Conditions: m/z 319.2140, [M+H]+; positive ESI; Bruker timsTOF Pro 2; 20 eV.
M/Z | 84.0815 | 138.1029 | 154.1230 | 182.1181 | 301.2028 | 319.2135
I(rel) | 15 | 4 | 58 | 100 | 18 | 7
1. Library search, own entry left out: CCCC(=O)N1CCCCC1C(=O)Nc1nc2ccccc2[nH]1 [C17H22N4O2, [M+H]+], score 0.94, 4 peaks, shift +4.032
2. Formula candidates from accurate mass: C17H26N4O2 (+3.6 ppm), C16H30O6 (+7.8 ppm), C22H26N2 (-9.0 ppm); 14 CHNOPSFCl formulas within 10 ppm
3. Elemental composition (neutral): C17H26N4O2
4. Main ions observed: 301.2028 C17H25N4O+; 182.1181 C10H16NO2+; 154.1230 C9H16NO+; 138.1029 C7H12N3+; 84.0815 C5H10N+
5. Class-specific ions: 84.0815 = tetrahydropyridinium (piperidine type)
6. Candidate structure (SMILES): CCCC(=O)N1CCCCC1C(=O)Nc1cccc(N(C)C)n1
7. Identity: 1-butanoyl-N-[6-(dimethylamino)pyridin-2-yl]piperidine-2-carboxamide
